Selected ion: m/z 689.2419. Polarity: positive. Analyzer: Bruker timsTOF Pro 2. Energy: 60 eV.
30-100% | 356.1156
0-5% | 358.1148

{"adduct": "[2M+Na]+", "formula": "C15H19N5O2S"}
